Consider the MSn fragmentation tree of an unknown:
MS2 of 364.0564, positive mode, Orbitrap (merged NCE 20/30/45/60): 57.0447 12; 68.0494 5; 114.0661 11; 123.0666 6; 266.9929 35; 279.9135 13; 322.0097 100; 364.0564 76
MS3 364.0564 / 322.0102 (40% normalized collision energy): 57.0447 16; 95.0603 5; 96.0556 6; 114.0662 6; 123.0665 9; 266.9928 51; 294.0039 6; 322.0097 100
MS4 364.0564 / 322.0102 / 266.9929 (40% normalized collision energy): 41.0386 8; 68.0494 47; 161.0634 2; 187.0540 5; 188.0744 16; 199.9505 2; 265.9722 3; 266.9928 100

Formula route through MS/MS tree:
C15H16BrFN5+, minus C3H6 gives C12H10BrFN5+, minus CHN3 gives C11H9BrFN2+
Precursor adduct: [M+H]+
Determine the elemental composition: C15H15BrFN5
Output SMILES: c1(-c2ccc(Br)cc2F)ncc(-c2nc(C)nn2C(C)C)[nH]1
